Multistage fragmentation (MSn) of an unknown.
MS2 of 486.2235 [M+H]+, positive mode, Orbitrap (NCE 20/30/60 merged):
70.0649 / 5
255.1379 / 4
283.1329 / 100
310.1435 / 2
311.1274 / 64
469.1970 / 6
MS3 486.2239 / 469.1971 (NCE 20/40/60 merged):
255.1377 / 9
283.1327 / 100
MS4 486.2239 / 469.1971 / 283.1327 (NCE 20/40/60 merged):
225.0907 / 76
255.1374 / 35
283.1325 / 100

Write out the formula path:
C25H32N3O7+, minus H3N gives C25H29N2O7+, minus C7H10N2O4 gives C18H19O3+
So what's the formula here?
C25H31N3O7
What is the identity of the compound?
EiM07-29236
Annotated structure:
Cc1c(CC(=O)NC(CCCNC(N)=O)C(=O)O)c(=O)oc2c(C)c3occ(C(C)(C)C)c3cc12
